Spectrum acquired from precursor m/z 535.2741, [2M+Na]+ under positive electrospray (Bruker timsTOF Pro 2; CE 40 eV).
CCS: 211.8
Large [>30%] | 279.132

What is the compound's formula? C12H20N2O4. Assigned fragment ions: 279.132 C12H20N2NaO4+.
